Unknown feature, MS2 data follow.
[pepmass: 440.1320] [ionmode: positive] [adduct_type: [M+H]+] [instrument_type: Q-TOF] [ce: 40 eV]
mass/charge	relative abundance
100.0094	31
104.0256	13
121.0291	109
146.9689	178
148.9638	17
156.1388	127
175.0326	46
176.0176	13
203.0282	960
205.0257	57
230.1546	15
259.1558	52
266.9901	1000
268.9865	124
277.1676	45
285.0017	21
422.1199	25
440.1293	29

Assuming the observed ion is [M+H]+, M is 440.1320 - 1.0073 = 439.1247 Da.
235 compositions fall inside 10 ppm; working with C19H25N3O5S2 (+2.6 ppm; RDBE 9).
The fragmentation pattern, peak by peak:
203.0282 C10H7N2OS+, loss of C9H19NO4S
156.1388 C9H18NO+, loss of C10H8N2O4S2
146.9689 C3H3N2OS2+, loss of C16H23NO4
100.0094 C3H4N2S+, loss of C16H22NO5S
Taken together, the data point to O=C(c1ccc(S(=O)(=O)Nc2nccs2)cc1)N1CCC(CCO)(CCO)CC1 (C19H25N3O5S2).
